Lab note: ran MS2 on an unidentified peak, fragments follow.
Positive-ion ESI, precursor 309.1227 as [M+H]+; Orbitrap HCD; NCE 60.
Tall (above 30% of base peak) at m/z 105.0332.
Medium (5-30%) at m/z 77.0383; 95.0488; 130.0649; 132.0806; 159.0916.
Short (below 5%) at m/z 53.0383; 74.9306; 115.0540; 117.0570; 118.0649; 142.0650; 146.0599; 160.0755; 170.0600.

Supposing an [M+H]+ ion, M works out to 309.1227 - 1.0073 = 308.1154 Da.
5 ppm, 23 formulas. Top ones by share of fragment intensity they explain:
C13H17ClN6O +0.6 ppm, 99%
C8H14F2N8O3 -0.9 ppm, 99%
C12H17N6O2P +1.2 ppm, 99%
C18H16N2O3 -2.2 ppm, 99%
C11H13FN8O2 +2.8 ppm, 99%
Rather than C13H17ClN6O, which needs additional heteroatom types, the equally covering C18H16N2O3 is selected (-2.2 ppm, RDBE 12).
Observed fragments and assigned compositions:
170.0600 C11H8NO+, loss of C7H9NO2
159.0916 C10H11N2+, loss of C8H6O3; tryptophan immonium
142.0650 C10H8N+, loss of C8H9NO3
132.0806 C9H10N+, loss of C9H7NO3
130.0649 C9H8N+, loss of C9H9NO3; indolylmethyl (quinolinium)
105.0332 C7H5O+, loss of C11H12N2O2; benzoyl
77.0383 C6H5+, loss of C12H12N2O3; phenyl
Verdict: N-benzoyltryptophan, formula C18H16N2O3, SMILES O=C(NC(Cc1c[nH]c2ccccc12)C(=O)O)c1ccccc1.
Class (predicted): Benzene and substituted derivatives
